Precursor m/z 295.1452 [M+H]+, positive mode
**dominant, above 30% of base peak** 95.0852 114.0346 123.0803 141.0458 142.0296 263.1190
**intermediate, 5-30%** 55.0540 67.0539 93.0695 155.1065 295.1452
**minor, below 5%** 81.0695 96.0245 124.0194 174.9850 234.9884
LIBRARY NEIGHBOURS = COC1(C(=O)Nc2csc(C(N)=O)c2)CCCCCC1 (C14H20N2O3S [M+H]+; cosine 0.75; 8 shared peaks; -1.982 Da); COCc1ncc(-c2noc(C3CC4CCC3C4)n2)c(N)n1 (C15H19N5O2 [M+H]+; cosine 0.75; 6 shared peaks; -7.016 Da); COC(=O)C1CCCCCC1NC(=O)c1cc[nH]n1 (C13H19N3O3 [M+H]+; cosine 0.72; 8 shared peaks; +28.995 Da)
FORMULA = C15H19FN2O3
FRAGMENTS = 263.1190 C14H16FN2O2+, 141.0458 C6H6FN2O+, 95.0852 C7H11+
GROUPS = ester; amide; methoxy; pyridine; aryl fluoride
SMILES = c1cc(F)cnc1C(=O)NC1(C)CCCCC1C(=O)OC
INSTRUMENT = Orbitrap ID-X
COLLISION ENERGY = stepped or merged NCE 15/20/60
